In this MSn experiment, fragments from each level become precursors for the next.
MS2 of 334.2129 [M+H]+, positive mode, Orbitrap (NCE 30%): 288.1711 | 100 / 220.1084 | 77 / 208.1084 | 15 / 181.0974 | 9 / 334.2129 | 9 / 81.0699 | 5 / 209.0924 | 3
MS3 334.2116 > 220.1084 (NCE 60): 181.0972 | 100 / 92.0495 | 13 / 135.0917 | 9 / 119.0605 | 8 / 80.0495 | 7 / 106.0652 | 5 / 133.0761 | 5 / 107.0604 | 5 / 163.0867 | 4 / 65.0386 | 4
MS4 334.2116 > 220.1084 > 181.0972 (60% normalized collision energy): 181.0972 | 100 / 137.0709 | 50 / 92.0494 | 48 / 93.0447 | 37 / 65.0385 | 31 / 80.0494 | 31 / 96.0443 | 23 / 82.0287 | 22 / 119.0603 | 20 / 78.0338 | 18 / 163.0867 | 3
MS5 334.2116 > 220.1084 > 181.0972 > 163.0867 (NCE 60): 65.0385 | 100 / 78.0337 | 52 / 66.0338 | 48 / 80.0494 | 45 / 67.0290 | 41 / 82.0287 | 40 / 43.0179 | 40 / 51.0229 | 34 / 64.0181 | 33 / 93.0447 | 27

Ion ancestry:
C18H28N3O3+ -(C7H14O)-> C11H14N3O2+ -(C2HN)-> C9H13N2O2+ -(H2O)-> C9H11N2O+
Formula: C18H27N3O3
Smiles: CCOC1(C)CCN(C(=O)c2cc(N3CCOCC3)ccn2)CC1
